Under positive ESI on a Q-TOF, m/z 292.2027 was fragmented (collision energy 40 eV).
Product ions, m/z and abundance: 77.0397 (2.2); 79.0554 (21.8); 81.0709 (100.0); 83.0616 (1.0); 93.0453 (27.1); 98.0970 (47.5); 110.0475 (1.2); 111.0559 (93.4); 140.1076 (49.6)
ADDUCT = [M+H]+
FORMULA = C16H25N3O2
NAME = N-(4-{[2-(propan-2-yloxy)pyridin-3-yl]amino}cyclohexyl)acetamide
SMILES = CC(=O)NC1CCC(Nc2cccnc2OC(C)C)CC1
